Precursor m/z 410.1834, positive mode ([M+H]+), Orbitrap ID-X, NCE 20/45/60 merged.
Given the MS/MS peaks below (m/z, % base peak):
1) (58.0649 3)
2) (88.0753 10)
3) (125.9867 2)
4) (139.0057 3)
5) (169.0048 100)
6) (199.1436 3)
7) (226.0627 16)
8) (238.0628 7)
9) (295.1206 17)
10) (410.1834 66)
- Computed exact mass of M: 409.1768
- Identify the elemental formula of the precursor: C20H29ClN3O4+
- Which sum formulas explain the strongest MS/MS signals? 295.1206 C15H20ClN2O2+; 238.0628 C12H13ClNO2+; 226.0627 C11H13ClNO2+; 169.0048 C8H6ClO2+; 88.0753 C4H10NO+
- State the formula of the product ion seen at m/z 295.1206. C15H20ClN2O2+
- Which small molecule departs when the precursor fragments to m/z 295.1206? C5H9NO2
- What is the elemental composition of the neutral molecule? C20H28ClN3O4
- Rings/DBs: 8
- What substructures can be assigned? amide; lactam; methoxy; tertiary amine; benzene ring; aryl chloride
- Identify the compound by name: 3-[4-(5-CHLORO-2-METHOXYBENZOYL)-1,4-DIAZEPAN-1-YL]-1-(2-METHOXYETHYL)PYRROLIDIN-2-ONE
- Write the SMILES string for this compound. COCCN1CCC(N2CCCN(C(=O)c3cc(Cl)ccc3OC)CC2)C1=O
